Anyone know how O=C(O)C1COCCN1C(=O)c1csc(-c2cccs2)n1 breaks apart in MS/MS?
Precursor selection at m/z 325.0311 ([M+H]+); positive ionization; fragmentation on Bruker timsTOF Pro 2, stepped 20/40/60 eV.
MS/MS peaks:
dominant, over 30%: 122.007; 193.973 [C8H4NOS2+]; 279.026 [C12H11N2O2S2+]. intermediate, 5 to 30%: 86.061 [C4H8NO+]; 165.979 [C7H4NS2+]; 211.984; 325.032 [C13H13N2O4S2+]. minor, up to 5%: 134.007; 138.968.
Collision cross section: 169.8
